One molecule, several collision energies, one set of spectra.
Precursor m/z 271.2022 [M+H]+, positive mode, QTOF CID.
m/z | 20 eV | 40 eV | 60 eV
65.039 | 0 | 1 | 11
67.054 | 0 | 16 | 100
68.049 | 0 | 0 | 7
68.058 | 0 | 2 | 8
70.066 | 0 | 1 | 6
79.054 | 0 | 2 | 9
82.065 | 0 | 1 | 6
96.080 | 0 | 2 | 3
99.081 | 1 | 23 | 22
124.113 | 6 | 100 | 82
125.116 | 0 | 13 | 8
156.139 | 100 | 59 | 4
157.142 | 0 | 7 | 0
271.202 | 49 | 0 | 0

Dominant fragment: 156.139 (C9H18NO+) at low energy, 67.054 (C5H7+) at high energy.
1. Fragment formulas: 156.139 C9H18NO+; 124.113 C8H14N+; 99.081 C6H11O+; 67.054 C5H7+; 65.039 C5H5+
2. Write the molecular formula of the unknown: C14H26N2O3
3. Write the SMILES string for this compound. CCC(NC1CCCC1OC)C(=O)N1CCOCC1
4. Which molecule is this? 2-[(2-methoxycyclopentyl)amino]-1-(morpholin-4-yl)butan-1-one
